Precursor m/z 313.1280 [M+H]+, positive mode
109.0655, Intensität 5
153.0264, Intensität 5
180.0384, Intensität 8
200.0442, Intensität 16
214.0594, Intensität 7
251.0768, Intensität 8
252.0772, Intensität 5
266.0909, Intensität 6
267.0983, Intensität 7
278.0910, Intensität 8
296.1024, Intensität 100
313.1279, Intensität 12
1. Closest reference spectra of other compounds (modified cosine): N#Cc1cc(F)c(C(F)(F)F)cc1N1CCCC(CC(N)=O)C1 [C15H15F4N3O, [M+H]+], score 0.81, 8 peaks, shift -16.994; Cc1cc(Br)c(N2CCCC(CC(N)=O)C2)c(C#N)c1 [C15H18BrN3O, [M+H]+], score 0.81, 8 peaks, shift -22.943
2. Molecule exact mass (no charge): 312.1198
3. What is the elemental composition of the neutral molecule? C14H15F3N4O
4. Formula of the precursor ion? C14H16F3N4O+
5. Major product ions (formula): 296.1024 C14H13F3N3O+, 278.0910 C14H11F3N3+, 200.0442 C8H5F3N3+
6. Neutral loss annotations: H3N (ammonia) to 296.1024
7. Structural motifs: amide; nitrile; pyridine; piperidine; trifluoromethyl
8. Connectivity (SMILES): N#Cc1ccc(C(F)(F)F)nc1N1CCCC(CC(N)=O)C1
9. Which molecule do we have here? 2-{1-[3-cyano-6-(trifluoromethyl)pyridin-2-yl]piperidin-3-yl}acetamide
10. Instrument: Bruker timsTOF Pro 2
11. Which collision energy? stepped 20/40/60 eV
12. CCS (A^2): 163.7
